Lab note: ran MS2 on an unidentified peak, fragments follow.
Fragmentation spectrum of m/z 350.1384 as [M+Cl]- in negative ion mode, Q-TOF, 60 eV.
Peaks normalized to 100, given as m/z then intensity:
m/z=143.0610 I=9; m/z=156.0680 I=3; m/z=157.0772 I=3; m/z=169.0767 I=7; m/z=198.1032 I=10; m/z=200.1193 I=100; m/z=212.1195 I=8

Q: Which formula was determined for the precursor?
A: C16H21ClN5O2-
Q: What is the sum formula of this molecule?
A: C16H21N5O2
Q: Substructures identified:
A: amide; imide; tertiary amine; urea; benzene ring; piperidine; imidazole
Q: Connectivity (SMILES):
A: C(CC(=O)NC(N)=O)N1CCC(c2nc3ccccc3[nH]2)CC1
